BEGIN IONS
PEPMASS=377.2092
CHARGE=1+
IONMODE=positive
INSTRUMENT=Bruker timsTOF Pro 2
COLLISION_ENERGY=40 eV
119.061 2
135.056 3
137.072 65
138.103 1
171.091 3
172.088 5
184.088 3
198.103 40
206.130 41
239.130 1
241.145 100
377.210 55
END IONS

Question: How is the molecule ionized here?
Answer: [M+H]+
Question: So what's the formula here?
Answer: C21H24N6O
Question: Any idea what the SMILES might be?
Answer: CC(C)c1[nH]ncc1C(=O)N1CCN(c2ccnc(-c3ccccc3)n2)CC1
Question: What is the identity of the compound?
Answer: 2-phenyl-4-{4-[5-(propan-2-yl)-1H-pyrazole-4-carbonyl]piperazin-1-yl}pyrimidine
